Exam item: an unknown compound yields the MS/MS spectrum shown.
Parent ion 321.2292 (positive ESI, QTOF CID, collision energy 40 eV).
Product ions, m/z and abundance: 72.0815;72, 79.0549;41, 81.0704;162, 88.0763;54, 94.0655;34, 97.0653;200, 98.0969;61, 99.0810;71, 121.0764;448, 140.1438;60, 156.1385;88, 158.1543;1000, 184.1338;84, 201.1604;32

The [M+H]+ assignment implies a neutral mass of 321.2292 - 1.0073 = 320.2219 Da.
Mass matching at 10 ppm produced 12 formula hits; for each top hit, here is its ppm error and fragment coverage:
C10H28N10S 0.0 ppm, 80%
C14H29FN4O3 -1.4 ppm, 80%
C17H28N4O2 +2.2 ppm, 100%
C15H33N2O3P -3.0 ppm, 78%
C10H25FN10O +7.0 ppm, 81%
Fragment-based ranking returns C17H28N4O2; error = +2.2 ppm, RDBE = 6.
Observed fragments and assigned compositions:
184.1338 C10H18NO2+, loss of C7H11N3
158.1543 C9H20NO+, loss of C8H9N3O
156.1385 C9H18NO+, loss of C8H11N3O
121.0764 C7H9N2+, loss of C10H20N2O2
97.0653 C6H9O+, loss of C11H20N4O
81.0704 C6H9+, loss of C11H20N4O2
72.0815 C4H10N+, loss of C13H19N3O2
The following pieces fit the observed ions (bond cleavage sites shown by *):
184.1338 *C(=O)N(CCC)CC1CCCCO1
158.1543 *N(CCC)CC1CCCCO1
156.1385 *N(CCC)CC1CCCCO1
121.0764 *C1CCCc2cn[nH]c21
Identified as 1-[(oxan-2-yl)methyl]-1-propyl-3-(4,5,6,7-tetrahydro-1H-indazol-7-yl)urea (C17H28N4O2); SMILES: CCCN(CC1CCCCO1)C(=O)NC1CCCc2cn[nH]c21
